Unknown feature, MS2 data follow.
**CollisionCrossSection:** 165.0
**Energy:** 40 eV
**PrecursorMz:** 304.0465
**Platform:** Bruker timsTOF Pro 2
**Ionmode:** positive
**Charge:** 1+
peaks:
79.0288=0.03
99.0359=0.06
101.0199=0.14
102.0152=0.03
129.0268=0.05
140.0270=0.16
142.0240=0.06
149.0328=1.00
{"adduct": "[M+H]+", "formula": "C12H9ClF3N3O", "smiles": "O=C(Cn1ccc(C(F)(F)F)n1)Nc1cccc(Cl)c1", "name": "N-(3-chlorophenyl)-2-[3-(trifluoromethyl)-1H-pyrazol-1-yl]acetamide"}
